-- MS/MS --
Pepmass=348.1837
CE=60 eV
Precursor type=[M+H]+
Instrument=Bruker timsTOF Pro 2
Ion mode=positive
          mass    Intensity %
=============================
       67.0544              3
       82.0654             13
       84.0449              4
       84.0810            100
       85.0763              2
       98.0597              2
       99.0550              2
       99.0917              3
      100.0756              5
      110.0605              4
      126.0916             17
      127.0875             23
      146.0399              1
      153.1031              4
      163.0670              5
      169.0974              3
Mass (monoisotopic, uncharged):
347.1758
Deduce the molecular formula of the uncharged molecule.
C17H22FN5O2
Annotated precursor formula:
C17H23FN5O2+
Major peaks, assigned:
127.0875 C6H11N2O+, 126.0916 C7H12NO+, 100.0756 C5H10NO+, 84.0810 C5H10N+, 82.0654 C5H8N+
Structure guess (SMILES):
C1CC(NC(C)=O)CN(C(=O)NCCNc2cccc(F)c2C#N)C1
